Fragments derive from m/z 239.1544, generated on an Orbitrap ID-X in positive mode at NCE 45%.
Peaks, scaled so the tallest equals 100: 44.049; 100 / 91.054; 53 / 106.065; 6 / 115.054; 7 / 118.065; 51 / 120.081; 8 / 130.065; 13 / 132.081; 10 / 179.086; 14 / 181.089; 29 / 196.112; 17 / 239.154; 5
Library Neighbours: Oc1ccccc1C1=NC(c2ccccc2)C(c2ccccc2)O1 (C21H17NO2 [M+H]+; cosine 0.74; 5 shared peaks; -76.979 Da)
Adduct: [M+H]+
Neutral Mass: 238.1470
Candidate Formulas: C16H18N2 (+0.5 ppm), C6H16F2N8 (+2.2 ppm), C8H22N4O2S (+3.3 ppm), C13H19FN2O (-4.3 ppm)
Formula: C16H18N2
Smiles: CN1Cc2c(N)cccc2C(c2ccccc2)C1
Name: Nomifensine
